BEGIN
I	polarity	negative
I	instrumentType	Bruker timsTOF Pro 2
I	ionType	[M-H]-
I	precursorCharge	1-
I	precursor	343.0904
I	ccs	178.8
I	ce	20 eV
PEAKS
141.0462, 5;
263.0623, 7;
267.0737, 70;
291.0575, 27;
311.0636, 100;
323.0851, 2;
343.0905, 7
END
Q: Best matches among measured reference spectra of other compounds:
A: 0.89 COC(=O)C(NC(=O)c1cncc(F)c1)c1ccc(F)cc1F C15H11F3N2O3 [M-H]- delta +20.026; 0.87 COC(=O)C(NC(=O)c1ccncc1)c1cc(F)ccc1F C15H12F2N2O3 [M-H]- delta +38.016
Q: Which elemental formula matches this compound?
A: C18H14F2N2O3
Q: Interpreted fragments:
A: 311.0636 C17H9F2N2O2-; 291.0575 C17H8FN2O2-; 267.0737 C16H9F2N2-; 263.0623 C16H8FN2O-; 141.0462 C9H5N2-
Q: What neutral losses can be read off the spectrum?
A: CH4O (methanol) to 311.0636
Q: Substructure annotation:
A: ester, amide, methoxy, benzene ring, indole, aryl fluoride
Q: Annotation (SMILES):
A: COC(=O)C(NC(=O)c1cccc2cc[nH]c12)c1ccc(F)cc1F
